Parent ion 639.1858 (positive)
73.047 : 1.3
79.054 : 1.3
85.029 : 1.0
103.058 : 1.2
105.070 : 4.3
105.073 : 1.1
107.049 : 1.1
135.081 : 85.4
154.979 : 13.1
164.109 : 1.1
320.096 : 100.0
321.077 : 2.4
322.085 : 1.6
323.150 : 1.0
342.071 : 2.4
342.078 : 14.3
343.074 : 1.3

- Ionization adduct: [2M+H]+
- Computed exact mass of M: 319.0878
- Assigned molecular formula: C16H17NO4S
- Tentative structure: COc1ccccc1CCN(C)C(=O)c1ccc(C(=O)O)s1
- Compound: 5-{[2-(2-methoxyphenyl)ethyl](methyl)carbamoyl}thiophene-2-carboxylic acid
- Which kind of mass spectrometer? Bruker timsTOF Pro 2
- CE: 20/40/60 eV combined
- CCS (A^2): 238.2
